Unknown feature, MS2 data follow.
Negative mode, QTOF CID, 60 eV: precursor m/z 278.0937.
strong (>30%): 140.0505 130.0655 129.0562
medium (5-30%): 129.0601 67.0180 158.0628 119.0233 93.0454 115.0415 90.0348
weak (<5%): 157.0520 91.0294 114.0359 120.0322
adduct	[M-H]-
fragments	140.0505 C10H6N-, 130.0655 C9H8N-, 129.0601 C9H7N-
formula	C16H13N3O2
smiles	Cc1nc(-c2ccco2)ccc1C(=O)Nc1cccnc1
